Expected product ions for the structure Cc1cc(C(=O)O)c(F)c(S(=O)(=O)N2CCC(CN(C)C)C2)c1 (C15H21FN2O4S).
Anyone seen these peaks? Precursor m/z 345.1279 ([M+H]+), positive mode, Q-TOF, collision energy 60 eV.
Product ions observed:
# 30-100%
105.034, 97.045, 82.065, 77.039
# 5-30%
133.029, 125.040, 95.029, 68.050
CCS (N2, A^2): 178.4
